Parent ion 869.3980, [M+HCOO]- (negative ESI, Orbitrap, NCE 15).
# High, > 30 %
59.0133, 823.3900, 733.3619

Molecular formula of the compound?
C46H56N4O10
Precursor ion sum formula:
C47H57N4O12-
Give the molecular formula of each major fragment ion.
823.3900 C46H55N4O10-; 733.3619 C43H49N4O7-; 59.0133 C2H3O2-
Class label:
Vinca alkaloids
Putative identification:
vincristine
Please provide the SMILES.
COC(=O)C1(O)C(OC(C)=O)C2(CC)C=CCN3CCC4(c5cc(C6(C(=O)OC)CC7CN(CCc8c6[nH]c6ccccc86)CC(O)(CC)C7)c(OC)cc5N(C=O)C14)C32
The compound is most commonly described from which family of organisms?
Apocynaceae
